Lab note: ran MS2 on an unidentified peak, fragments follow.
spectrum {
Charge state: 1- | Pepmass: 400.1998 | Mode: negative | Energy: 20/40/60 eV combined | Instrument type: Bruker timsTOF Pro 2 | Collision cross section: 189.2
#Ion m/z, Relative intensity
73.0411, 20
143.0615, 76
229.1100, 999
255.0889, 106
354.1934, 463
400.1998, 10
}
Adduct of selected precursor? [M+HCOO]-
If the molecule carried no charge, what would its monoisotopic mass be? 355.2008
Parent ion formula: C20H26N5O4-
Which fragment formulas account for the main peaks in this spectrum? 354.1934 C19H24N5O2-, 255.0889 C13H11N4O2-, 229.1100 C12H13N4O-, 143.0615 C9H7N2-
Formula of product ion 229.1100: C12H13N4O-
Name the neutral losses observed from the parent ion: CH2O2 (formic acid from the adduct) to 354.1934
What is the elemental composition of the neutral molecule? C19H25N5O2
RDBE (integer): 10
What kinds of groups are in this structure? amide, urea, benzene ring, pyrazole
Propose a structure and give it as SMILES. O=C(CNC(=O)NC1CCCCC1)NCc1ccc(-c2ccn[nH]2)cc1
